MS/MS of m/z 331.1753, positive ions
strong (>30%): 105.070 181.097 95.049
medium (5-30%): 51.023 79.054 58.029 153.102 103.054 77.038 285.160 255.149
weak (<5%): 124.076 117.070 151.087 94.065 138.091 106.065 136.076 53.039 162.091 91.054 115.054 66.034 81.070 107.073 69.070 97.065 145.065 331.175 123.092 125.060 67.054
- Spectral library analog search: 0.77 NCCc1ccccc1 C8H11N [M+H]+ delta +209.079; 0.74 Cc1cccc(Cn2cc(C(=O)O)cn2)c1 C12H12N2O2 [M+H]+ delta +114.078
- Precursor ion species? [M+H]+
- Which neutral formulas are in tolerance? C12H23ClN8O (-0.9 ppm), C13H26F3N2O2P (-1.1 ppm), C17H22N4O3 (-3.5 ppm), C15H21F3N4O (+3.9 ppm); 22 CHNOPSFCl formulas within 5 ppm
- Assigned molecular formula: C17H22N4O3
- Which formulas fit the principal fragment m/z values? 105.070 C8H9+, 79.054 C6H7+, 51.023 C4H3+
- Any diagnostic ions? 91.054 = benzyl/tropylium, 77.038 = phenyl
- Functional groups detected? amide; alcohol; benzene ring
- Please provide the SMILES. CC(NC(=O)Cn1cc(C2(O)CCOCC2)nn1)c1ccccc1
- Which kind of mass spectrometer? Orbitrap ID-X, MSn scans merged into one pseudo-MS2
- Energy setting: merged NCE 15/20/40/60
